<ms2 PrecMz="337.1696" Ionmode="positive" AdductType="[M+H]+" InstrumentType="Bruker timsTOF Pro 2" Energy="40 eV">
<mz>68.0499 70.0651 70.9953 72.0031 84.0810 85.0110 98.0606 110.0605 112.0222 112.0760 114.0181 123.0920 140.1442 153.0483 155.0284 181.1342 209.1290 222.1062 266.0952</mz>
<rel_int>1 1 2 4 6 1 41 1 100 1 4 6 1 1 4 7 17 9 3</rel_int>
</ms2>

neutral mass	336.1620
precursor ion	C16H25N4O2S+
fragments	222.1062 C11H16N3S+; 209.1290 C11H17N2O2+; 181.1342 C10H17N2O+; 112.0222 C5H6NS+; 98.0606 C5H8NO+
diagnostic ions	84.0810 = tetrahydropyridinium (piperidine type)
formula	C16H24N4O2S
rdbe	7
groups	amide, urea, piperidine, pyrrolidine, thiazole
smiles	Cc1csc(CNC(=O)C2CCCN(C(=O)N3CCCC3)C2)n1
